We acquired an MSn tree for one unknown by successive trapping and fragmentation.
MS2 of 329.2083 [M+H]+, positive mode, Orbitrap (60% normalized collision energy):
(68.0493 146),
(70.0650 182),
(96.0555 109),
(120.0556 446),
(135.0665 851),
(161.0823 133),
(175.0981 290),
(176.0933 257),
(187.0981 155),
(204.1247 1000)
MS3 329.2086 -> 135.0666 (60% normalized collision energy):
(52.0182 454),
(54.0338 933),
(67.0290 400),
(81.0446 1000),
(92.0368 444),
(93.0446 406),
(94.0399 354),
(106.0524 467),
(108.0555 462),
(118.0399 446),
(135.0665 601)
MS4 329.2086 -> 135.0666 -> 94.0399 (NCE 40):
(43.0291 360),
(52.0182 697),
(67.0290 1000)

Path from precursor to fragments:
C17H25N6O+ -(C11H18N2O)-> C6H7N4+ -(C2H3N)-> C4H4N3+
{"formula": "C17H24N6O", "smiles": "CC1CCCC1NC(=O)N1CCC(Nc2ccc3nccn3n2)C1"}
